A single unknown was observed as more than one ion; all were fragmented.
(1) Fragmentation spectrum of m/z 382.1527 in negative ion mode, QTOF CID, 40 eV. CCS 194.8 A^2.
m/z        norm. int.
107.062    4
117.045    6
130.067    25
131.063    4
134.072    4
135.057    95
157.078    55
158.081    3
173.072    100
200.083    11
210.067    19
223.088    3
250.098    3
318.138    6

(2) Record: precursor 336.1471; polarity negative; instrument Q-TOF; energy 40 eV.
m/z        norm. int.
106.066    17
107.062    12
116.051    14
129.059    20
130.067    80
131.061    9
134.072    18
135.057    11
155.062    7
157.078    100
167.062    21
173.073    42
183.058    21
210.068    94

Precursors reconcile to 337.1545 from 382.1527 as [M+HCOO]-, 337.1544 from 336.1471 as [M-H]-.
Question: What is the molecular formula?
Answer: C18H19N5O2
Question: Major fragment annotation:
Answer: from the [M+HCOO]- precursor, 210.067 C12H8N3O-; 200.083 C11H10N3O-; 173.072 C10H9N2O-; 157.078 C10H9N2-; 135.057 C7H7N2O-
Question: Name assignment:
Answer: N-[(1S,2R,3R)-3-hydroxy-2-(1H-pyrazol-1-yl)cyclobutyl]-1-(2-methylphenyl)-1H-pyrazole-4-carboxamide
Question: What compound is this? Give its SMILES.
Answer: Cc1ccccc1-n1cc(C(=O)NC2CC(O)C2n2cccn2)cn1
